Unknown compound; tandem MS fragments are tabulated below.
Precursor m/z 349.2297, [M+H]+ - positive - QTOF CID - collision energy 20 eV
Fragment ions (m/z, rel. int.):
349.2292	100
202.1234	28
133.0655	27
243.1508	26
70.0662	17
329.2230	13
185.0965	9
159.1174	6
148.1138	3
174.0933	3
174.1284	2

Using [M+H]+, the arithmetic 349.2297 - 1.0073 gives 348.2224 Da for M.
Considering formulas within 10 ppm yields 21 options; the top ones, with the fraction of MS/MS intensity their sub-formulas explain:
C13H29FN8S +1.2 ppm, 94%
C20H29FN2O2 +3.2 ppm, 100%
C15H30ClFN6 +5.7 ppm, 91%
C23H28N2O +6.5 ppm, 90%
Most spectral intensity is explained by C20H29FN2O2; it sits at +3.2 ppm with RDBE 7.
Assign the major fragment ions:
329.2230 C20H29N2O2+, loss of hydrogen fluoride (FH)
243.1508 C12H20FN2O2+, loss of C8H10
202.1234 C10H17FNO2+, loss of C10H13N
185.0965 C13H13O+, loss of C7H17FN2O
159.1174 C12H15+, loss of C8H15FN2O2
148.1138 C7H15FNO+, loss of C13H15NO
70.0662 C4H8N+, loss of C16H22FNO2; pyrrolinium (proline/pyrrolidine immonium)
Cleaved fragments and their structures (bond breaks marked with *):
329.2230 *CC1(CNC(=O)N2CCCC2c2c(C)cccc2C)CCOCC1
243.1508 *C1CCCN1C(=O)NCC1(CF)CCOCC1
159.1174 *CCCC(*)c1c(C)cccc1C
148.1138 *NCC1(CF)CCOCC1
These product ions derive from Cc1cccc(C)c1C1CCCN1C(=O)NCC1(CF)CCOCC1, molecular formula C20H29FN2O2.
